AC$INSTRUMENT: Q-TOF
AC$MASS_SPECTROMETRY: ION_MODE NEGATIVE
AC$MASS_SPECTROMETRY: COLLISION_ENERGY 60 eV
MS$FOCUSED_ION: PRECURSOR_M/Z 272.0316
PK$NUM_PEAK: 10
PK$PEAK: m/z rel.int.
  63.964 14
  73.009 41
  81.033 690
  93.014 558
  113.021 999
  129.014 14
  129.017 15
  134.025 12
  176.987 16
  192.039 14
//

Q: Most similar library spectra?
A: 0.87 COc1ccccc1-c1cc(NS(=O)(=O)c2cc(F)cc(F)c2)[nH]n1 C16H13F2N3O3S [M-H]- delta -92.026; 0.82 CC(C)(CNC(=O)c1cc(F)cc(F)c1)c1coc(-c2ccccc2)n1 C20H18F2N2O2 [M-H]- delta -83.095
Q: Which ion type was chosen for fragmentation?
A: [M-H]-
Q: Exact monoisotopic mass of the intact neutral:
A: 273.0384
Q: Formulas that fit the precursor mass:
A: C10H9F2N3O2S (+1.9 ppm), C7H7F4N3O4 (+5.9 ppm), C10H12FN3OS2 (-6.2 ppm); 34 CHNOPSFCl formulas within 10 ppm
Q: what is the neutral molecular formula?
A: C10H9F2N3O2S
Q: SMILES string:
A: Cn1ccc(NS(=O)(=O)c2ccc(F)c(F)c2)n1
Q: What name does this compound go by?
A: 3,4-difluoro-N-(1-methyl-1H-pyrazol-3-yl)benzene-1-sulfonamide
